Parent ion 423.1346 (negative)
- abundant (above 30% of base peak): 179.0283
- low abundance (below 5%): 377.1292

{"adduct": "[M+HCOO]-", "formula": "C17H22N4O4S", "fragments": "179.0283 C8H7N2OS-", "smiles": "Cc1sc2ncn(CCC(=O)N3CCC(O)(C(N)=O)CC3)c(=O)c2c1C", "instrument": "Bruker timsTOF Pro 2", "collision_energy": "20 eV", "ccs": "200.8"}
